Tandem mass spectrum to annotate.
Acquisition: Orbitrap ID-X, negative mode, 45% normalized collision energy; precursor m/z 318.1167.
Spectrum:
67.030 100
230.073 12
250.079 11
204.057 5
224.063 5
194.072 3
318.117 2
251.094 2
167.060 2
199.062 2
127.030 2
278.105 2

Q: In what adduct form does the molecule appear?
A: [M-H]-
Q: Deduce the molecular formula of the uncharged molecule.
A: C15H15F2N5O
Q: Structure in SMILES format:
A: CN(CCn1cccn1)C(=O)c1cccc2[nH]c(C(F)F)nc12
